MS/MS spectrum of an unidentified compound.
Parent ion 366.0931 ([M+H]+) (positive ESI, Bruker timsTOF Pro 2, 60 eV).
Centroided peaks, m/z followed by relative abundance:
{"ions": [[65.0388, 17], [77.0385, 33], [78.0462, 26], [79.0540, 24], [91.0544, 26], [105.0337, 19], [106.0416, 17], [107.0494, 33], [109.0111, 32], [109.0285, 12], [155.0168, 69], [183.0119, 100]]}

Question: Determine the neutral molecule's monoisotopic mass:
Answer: 365.0852
Question: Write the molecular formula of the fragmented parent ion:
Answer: C18H21ClNO3S+
Question: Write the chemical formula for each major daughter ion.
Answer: 183.0119 C8H7O3S+; 155.0168 C7H7O2S+; 109.0111 C6H5S+; 107.0494 C7H7O+; 77.0385 C6H5+
Question: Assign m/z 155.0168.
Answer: C7H7O2S+
Question: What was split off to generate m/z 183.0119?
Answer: C10H14ClN
Question: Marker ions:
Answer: 105.0337 = benzoyl, 91.0544 = benzyl/tropylium, 77.0385 = phenyl
Question: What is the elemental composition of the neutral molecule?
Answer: C18H20ClNO3S
Question: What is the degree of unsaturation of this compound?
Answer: 9
Question: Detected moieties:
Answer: amide, benzene ring, aryl chloride
Question: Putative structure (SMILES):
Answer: CCc1ccc(Cl)c(CC)c1NC(=O)c1cccc(S(C)(=O)=O)c1
